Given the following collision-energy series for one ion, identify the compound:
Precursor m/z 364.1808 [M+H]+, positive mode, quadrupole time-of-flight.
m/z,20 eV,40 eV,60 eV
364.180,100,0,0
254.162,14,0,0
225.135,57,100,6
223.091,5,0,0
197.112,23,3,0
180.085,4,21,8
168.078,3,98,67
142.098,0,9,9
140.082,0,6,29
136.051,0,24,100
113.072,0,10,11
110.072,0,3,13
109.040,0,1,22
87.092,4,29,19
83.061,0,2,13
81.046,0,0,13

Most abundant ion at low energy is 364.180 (C17H26N5O2S+); at high energy it is 136.051 (C6H6N3O+).
{"fragments": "254.162 C11H20N5O2+, 225.135 C10H17N4O2+, 197.112 C10H17N2S+, 180.085 C10H14NS+, 168.078 C7H10N3O2+, 140.082 C6H10N3O+, 136.051 C6H6N3O+, 113.072 C5H9N2O+", "formula": "C17H25N5O2S", "smiles": "O=C(NCC(C)N1CCc2sccc2C1)Nc1cnn(CCOC)c1"}
